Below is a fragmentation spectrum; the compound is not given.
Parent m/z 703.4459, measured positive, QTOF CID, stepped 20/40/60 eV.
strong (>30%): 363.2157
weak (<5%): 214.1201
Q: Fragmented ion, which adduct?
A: [2M+Na]+
Q: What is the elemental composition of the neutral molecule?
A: C20H28N4O
Q: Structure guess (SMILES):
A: Cc1cccc(C)c1OCCN1CCCC(c2nnc3n2CCC3)C1
